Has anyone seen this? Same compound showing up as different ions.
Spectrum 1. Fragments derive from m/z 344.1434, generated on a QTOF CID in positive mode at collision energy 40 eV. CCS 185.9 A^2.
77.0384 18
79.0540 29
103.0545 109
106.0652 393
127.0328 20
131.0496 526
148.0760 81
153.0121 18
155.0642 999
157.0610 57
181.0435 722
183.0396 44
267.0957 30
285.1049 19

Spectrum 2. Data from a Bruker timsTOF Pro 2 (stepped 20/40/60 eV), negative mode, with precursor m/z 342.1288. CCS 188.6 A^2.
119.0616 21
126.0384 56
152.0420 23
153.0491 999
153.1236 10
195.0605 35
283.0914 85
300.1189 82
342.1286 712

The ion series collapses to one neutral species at 343.1361 from 344.1434 as [M+H]+; 343.1361 from 342.1288 as [M-H]-.
1. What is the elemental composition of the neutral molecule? C18H21N3O2S
2. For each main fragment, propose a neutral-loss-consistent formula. from the [M+H]+ precursor, 181.0435 C8H9N2OS+; 155.0642 C7H11N2S+; 131.0496 C9H7O+; 106.0652 C7H8N+; 103.0545 C8H7+
3. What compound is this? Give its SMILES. CC(=O)NC(CC(=O)Nc1nc2c(s1)CCCC2)c1ccccc1
